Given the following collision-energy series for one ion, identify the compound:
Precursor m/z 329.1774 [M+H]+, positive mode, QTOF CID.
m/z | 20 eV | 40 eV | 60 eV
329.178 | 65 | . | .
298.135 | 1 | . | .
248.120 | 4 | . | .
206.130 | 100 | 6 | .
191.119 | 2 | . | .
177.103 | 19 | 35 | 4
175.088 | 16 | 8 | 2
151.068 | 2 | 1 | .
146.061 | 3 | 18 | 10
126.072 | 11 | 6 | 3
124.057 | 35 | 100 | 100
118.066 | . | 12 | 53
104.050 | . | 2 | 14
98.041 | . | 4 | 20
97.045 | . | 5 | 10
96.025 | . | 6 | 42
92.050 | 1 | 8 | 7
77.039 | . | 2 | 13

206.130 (C11H16N3O+) is most intense at low collision energy but is overtaken by 124.057 (C7H7FN+) at high collision energy.
Candidate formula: C18H21FN4O
Structure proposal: C(C)(NCC1CC(=O)N(C)C1c1cccnc1)c1cncc(F)c1
